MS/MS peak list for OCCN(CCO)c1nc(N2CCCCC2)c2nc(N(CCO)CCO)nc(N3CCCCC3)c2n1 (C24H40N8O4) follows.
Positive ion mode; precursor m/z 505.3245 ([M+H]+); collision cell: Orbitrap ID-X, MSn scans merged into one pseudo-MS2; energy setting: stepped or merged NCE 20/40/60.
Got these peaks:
'505.3245': 100 <C24H41N8O4+>
'429.2725': 53 <C21H33N8O2+>
'399.2623': 6 <C20H31N8O+>
'385.2457': 58 <C19H29N8O+>
'348.2135': 7 <C16H26N7O2+>
'346.1976': 7 <C16H24N7O2+>
'330.2021': 5 <C16H24N7O+>
'317.1832': 8
'316.1884': 9 <C15H22N7O+>
'302.1725': 13 <C14H20N7O+>
'248.1255': 5
'216.0991': 7
'114.0549': 29
'84.0807': 7 <C5H10N+>
'70.0650': 9 <C4H8N+>
'42.0338': 6 <C2H4N+>
